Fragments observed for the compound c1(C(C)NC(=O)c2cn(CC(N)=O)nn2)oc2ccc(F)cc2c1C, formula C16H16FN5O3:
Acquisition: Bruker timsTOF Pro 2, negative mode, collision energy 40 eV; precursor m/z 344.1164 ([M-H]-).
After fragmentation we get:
**major (over 30%)** 151.0565	97.0406	177.0711	123.0193	123.0557	92.0517	121.0437
**moderate (5 to 30%)** 201.0719	175.0606	137.0416	149.0728	225.1030	149.0387	175.0538	217.0697	95.0278
